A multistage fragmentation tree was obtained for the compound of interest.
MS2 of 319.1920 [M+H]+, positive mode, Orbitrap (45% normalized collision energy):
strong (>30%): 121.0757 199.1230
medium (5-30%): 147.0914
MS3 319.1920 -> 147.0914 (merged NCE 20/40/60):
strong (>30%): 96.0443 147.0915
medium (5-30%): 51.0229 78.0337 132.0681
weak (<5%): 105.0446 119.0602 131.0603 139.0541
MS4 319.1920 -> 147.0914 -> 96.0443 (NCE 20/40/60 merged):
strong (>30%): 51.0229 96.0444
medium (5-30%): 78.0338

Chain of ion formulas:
C20H23N4+ -(C11H12N2)-> C9H11N2+
1. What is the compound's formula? C20H22N4
2. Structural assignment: c1(C)cc2ccc(C)cc2nc1N1CCN(c2ccccn2)CC1
